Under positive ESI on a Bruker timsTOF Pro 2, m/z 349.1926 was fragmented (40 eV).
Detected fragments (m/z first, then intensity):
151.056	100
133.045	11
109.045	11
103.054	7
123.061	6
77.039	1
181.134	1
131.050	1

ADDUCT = [M+H]+
FORMULA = C19H25FN2O3
SMILES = CCc1ccc(F)cc1C(=O)N1CCC(C2CCC(C(N)=O)O2)CC1
